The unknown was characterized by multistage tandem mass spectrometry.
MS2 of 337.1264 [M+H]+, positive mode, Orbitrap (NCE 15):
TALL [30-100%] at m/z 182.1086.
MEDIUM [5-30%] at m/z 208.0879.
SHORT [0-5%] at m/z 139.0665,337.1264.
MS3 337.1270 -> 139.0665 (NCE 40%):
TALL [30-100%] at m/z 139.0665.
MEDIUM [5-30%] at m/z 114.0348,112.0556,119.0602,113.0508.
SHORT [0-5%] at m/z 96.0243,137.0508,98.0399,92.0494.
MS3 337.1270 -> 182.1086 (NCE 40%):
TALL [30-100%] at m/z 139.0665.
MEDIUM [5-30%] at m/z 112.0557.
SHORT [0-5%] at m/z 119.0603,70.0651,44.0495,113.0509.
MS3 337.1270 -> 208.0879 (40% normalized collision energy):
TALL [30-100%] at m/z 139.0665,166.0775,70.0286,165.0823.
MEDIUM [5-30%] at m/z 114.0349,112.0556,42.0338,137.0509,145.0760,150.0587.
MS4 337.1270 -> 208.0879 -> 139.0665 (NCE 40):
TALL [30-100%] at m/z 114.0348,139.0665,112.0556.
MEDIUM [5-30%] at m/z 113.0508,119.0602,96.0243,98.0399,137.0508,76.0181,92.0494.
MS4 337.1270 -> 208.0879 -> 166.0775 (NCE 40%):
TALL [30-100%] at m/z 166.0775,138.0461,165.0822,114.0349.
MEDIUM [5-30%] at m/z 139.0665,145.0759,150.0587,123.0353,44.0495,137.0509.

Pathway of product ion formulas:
C16H16F3N4O+ -(C9H8F2N2O)-> C7H8FN2+
C16H16F3N4O+ -(C7H3F2NO)-> C9H13FN3+
C16H16F3N4O+ -(C6H5F2N)-> C10H11FN3O+ -(C3H3NO)-> C7H8FN2+
C16H16F3N4O+ -(C6H5F2N)-> C10H11FN3O+ -(C2H2O)-> C8H9FN3+
FORMULA	C16H15F3N4O
SMILES	O=C(Nc1cc(F)cc(F)c1)N1CCN(c2ncccc2F)CC1
